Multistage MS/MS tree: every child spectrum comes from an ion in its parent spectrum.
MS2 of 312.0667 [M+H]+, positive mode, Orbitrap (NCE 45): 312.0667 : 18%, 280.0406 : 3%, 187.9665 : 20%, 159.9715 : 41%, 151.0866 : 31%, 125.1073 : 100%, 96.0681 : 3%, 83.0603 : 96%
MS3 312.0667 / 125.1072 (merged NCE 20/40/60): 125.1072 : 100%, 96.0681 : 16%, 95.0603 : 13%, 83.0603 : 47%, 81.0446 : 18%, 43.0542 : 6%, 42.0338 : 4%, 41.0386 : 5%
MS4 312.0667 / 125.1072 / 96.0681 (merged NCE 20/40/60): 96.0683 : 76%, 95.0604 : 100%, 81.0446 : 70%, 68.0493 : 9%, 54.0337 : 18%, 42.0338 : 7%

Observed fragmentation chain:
C14H16Cl2N3O+, minus C7H3Cl2NO gives C7H13N2+, minus C2H5 gives C5H8N2+
1. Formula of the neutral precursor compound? C14H15Cl2N3O
2. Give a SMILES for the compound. CCCc1cc(C(=O)Nc2cccc(Cl)c2Cl)n(C)n1
